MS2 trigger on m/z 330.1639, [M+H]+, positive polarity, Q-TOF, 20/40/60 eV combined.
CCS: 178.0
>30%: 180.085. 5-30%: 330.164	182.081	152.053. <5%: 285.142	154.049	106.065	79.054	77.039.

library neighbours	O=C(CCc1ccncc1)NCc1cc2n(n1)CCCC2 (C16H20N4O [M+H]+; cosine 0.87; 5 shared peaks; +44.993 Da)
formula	C18H23N3OS
precursor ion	C18H24N3OS+
smiles	NC(=O)C(NCCCc1nc2c(s1)CCCC2)c1ccccc1
name	2-phenyl-2-{[3-(4,5,6,7-tetrahydro-1,3-benzothiazol-2-yl)propyl]amino}acetamide
